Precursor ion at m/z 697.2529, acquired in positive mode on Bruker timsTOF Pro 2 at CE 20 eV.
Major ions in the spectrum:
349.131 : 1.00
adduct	[2M+H]+
formula	C19H16N4O3
fragments	349.131 C19H17N4O3+
